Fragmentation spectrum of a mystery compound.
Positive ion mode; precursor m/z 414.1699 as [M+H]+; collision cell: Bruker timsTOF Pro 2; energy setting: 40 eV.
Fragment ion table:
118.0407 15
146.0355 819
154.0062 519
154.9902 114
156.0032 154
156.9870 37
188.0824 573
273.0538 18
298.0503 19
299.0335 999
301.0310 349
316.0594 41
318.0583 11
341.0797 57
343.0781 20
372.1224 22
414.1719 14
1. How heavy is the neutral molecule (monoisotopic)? 413.1619
2. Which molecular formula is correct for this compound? C21H24ClN5O2
3. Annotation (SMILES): CC(C)CNC(=O)c1ccc(NC(=O)c2cnc3c(cnn3C(C)C)c2)cc1Cl
